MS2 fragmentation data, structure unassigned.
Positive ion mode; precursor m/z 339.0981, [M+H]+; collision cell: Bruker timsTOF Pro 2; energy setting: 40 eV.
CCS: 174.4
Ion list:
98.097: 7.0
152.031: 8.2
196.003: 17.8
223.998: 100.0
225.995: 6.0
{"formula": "C16H16F2N2O2S", "smiles": "CC1CN(C(=O)c2csc(-c3c(F)cccc3F)n2)CC(C)O1"}
